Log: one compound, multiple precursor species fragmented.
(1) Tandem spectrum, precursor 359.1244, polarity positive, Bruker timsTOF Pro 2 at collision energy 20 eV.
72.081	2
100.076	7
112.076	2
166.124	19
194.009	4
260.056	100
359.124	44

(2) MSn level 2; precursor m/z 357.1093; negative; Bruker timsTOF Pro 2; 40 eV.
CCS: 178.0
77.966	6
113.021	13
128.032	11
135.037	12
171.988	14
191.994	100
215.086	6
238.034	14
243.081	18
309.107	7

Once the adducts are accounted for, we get 358.1171 from 359.1244 as [M+H]+, 358.1166 from 357.1093 as [M-H]-.
- Proposed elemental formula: C16H20F2N2O3S
- Fragmentation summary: from the [M-H]- precursor, 243.081 C10H15N2O3S-, 238.034 C11H9FNO2S-, 191.994 C6H4F2NO2S-, 171.988 C6H3FNO2S-, 113.021 C6H3F2-
- SMILES: O=C(NCC1CC1)C1(NS(=O)(=O)c2cccc(F)c2F)CCCC1
